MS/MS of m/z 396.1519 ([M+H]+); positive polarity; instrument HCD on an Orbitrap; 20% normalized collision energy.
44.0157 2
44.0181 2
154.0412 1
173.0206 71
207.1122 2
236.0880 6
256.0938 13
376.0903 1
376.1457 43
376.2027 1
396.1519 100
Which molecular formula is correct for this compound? C19H20F3N3O3
Structure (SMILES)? c1ccc(C(=O)N2CCC(N3CC(=O)N(C4CC4)C3=O)CC2)c(C(F)(F)F)c1
